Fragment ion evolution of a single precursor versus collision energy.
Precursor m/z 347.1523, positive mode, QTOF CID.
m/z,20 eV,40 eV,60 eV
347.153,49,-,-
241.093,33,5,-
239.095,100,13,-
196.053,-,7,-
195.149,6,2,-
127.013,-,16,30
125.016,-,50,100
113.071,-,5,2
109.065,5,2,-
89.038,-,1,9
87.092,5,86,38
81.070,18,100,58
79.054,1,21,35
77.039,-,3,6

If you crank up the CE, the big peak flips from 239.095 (C12H16ClN2O+) to 125.016 (C7H6Cl+).
1. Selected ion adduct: [M+H]+
2. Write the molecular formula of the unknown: C19H23ClN2O2
3. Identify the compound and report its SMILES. O=C(Cc1ccc(Cl)cc1)N1CCN(C(=O)C2CC=CCC2)CC1
